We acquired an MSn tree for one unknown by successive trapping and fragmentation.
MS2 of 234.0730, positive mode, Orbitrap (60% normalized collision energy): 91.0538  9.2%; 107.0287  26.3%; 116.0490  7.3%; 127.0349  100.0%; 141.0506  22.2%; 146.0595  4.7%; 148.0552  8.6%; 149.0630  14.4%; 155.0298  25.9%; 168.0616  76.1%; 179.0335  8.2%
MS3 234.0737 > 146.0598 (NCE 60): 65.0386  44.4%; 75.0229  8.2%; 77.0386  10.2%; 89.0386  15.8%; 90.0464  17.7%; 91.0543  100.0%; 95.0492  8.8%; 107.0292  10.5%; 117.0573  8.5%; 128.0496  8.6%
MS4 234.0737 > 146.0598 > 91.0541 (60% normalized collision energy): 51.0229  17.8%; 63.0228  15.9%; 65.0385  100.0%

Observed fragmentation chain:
C10H11F3NO2+ -(CH3F3O)-> C9H8NO+ -(C2HNO)-> C7H7+
- Name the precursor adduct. [M+H]+
- Top-ranked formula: C10H10F3NO2
- Structure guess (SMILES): CNC(C(=O)O)c1ccccc1C(F)(F)F
